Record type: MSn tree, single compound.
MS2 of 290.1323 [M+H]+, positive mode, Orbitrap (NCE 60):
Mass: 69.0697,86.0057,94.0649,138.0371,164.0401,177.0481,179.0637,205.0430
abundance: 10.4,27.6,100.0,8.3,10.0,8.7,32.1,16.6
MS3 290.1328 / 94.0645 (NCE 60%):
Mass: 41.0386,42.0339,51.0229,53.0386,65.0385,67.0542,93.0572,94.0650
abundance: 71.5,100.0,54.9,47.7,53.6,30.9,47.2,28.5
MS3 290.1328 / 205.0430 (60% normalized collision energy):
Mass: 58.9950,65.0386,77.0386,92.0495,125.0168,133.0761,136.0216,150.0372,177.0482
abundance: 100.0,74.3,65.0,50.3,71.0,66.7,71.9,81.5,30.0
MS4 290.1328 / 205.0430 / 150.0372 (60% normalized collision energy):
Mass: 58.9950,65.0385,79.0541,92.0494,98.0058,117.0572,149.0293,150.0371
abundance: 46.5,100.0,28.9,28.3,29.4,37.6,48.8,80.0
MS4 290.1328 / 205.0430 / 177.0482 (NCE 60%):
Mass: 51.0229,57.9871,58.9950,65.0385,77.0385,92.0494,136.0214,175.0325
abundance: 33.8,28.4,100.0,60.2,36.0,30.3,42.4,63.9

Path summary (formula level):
C15H20N3OS+, minus C9H12N2OS gives C6H8N+
C15H20N3OS+, minus C5H11N gives C10H9N2OS+, minus C2HNO gives C8H8NS+
C15H20N3OS+, minus C5H11N gives C10H9N2OS+, minus CO gives C9H9N2S+
{"formula": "C15H19N3OS", "smiles": "Cc1cc(C(=O)NC2(C)CCC2)c(C)n1-c1nccs1"}
